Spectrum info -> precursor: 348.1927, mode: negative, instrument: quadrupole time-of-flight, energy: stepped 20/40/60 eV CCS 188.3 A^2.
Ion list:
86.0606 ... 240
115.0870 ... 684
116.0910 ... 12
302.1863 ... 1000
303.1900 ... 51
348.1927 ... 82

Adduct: [M+HCOO]-
Neutral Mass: 303.1947
Precursor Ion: C18H26N3O4-
Fragments: 302.1863 C17H24N3O2-; 115.0870 C5H11N2O-; 86.0606 C4H8NO-
Neutral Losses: CH2O2 (formic acid from the adduct) to 302.1863
Formula: C17H25N3O2
Rdbe: 7
Groups: amide, urea, benzene ring
Smiles: CC(C)(CNC(=O)NC1CCCCc2ccccc21)C(N)=O
Name: 2,2-dimethyl-3-[({6,7,8,9-tetrahydro-5H-benzo[7]annulen-5-yl}carbamoyl)amino]propanamide
